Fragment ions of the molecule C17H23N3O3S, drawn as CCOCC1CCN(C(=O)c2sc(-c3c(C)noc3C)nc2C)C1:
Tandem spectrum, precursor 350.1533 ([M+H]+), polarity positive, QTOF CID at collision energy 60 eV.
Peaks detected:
{"MZ": [98.007, 107.061, 110.007, 123.056, 140.017, 151.033, 179.028, 193.044],
 "abundance": [337, 479, 486, 274, 351, 999, 209, 553]}
